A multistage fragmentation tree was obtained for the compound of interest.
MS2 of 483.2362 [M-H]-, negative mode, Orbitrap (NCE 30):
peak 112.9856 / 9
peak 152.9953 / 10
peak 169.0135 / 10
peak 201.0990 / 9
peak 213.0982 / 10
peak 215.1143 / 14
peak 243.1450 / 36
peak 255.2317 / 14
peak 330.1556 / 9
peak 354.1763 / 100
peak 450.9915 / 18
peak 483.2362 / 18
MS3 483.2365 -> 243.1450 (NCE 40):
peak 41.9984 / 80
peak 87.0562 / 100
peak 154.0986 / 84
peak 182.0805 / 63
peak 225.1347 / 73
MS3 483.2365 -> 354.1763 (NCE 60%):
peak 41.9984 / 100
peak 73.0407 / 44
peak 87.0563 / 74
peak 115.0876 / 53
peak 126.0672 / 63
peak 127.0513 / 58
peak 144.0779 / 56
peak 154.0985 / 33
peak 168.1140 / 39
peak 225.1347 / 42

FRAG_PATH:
C24H31N6O5- -(C9H7N)-> C15H24N5O5-
{"formula": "C24H32N6O5", "smiles": "CC1NC(=O)CNC(=O)C(C(C)C)NC(=O)C(C)NC(=O)C(Cc2c[nH]c3ccccc23)NC1=O", "name": "9-(1H-indol-3-ylmethyl)-6,12-dimethyl-3-propan-2-yl-1,4,7,10,13-pentazacyclopentadecane-2,5,8,11,14-pentone"}
